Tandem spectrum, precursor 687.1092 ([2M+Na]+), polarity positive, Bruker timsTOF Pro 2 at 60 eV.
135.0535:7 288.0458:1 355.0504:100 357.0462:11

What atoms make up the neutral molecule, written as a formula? C13H17ClN2O4S. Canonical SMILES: COCC1(C(N)=O)CCCN1S(=O)(=O)c1ccc(Cl)cc1.
